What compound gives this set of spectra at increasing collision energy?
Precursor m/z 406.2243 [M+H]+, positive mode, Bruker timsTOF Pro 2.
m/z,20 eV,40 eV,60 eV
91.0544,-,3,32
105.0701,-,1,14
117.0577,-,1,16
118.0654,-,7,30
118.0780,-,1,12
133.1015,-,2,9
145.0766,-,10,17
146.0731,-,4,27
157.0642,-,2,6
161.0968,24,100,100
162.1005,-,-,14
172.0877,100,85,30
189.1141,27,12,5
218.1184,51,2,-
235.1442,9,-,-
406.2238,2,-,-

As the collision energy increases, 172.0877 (C10H10N3+) gives way to 161.0968 (C11H13O+) as the dominant ion.
1. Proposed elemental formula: C23H27N5O2
2. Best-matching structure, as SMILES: n1(-c2ccc(C(C)NC(=O)CNC(=O)c3ccc(C(C)(C)C)cc3)cc2)cncn1
